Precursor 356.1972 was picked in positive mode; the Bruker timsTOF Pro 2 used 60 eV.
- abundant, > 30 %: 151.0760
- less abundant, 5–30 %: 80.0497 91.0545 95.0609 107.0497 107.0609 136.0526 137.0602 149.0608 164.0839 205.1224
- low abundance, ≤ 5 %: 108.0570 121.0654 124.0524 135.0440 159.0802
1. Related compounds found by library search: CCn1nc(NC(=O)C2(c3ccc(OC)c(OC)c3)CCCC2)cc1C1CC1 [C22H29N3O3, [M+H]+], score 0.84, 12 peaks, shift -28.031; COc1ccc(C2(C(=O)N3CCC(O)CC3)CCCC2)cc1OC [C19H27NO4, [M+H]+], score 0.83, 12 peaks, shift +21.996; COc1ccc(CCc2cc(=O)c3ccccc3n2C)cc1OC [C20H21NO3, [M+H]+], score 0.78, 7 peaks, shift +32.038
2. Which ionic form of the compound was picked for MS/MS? [M+H]+
3. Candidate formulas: C20H25N3O3 (+0.9 ppm), C10H26FN9O2S (-4.2 ppm), C19H30ClNO3 (-4.2 ppm), C18H24F3N3O (+7.8 ppm), C17H29N3O3S (-8.6 ppm); 44 CHNOPSFCl formulas within 10 ppm
4. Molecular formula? C20H25N3O3
5. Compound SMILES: COc1ccc(C2(C(=O)N3CCc4[nH]ncc4C3)CCCC2)cc1OC
